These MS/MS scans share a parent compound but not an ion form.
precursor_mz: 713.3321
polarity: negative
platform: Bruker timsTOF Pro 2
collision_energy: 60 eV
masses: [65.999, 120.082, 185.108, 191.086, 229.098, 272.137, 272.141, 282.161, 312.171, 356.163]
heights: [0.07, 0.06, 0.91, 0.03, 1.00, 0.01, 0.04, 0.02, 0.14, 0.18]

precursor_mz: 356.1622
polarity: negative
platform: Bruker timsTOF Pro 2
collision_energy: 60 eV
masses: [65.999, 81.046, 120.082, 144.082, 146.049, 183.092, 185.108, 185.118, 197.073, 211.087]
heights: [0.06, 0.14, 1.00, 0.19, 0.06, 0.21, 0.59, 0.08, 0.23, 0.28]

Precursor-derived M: 357.1697 from 713.3321 as [2M-H]-; 357.1695 from 356.1622 as [M-H]-.
Anyone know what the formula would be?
C19H23N3O4
What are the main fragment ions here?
from the [M-H]- precursor, 211.087 C13H11N2O-; 197.073 C12H9N2O-; 185.108 C12H13N2-; 183.092 C12H11N2-; 81.046 C4H5N2-
Predicted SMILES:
Cc1ccc(C)c(-n2ncc(C(=O)N3CCOC(CC(=O)O)C3)c2C)c1
